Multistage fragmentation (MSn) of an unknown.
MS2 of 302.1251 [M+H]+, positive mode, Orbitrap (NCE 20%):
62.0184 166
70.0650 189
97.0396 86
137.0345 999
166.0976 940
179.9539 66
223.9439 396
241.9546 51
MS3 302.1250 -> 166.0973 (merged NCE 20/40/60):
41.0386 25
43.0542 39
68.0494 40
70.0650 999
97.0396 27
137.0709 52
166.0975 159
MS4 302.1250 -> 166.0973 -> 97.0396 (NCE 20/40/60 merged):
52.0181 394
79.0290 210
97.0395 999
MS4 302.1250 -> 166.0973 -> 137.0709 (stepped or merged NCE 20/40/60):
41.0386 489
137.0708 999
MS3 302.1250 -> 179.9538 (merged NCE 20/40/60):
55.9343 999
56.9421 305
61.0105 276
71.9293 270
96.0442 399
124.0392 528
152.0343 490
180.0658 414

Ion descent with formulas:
C14H16N5O3+ -(C6H4N2O2)-> C8H12N3O+ -(C4H7N)-> C4H5N2O+
C14H16N5O3+ -(C6H4N2O2)-> C8H12N3O+ -(CH3N)-> C7H9N2O+
1. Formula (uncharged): C14H15N5O3
2. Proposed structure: O=C(Cn1ncccc1=O)N1CCC(Oc2cnccn2)C1
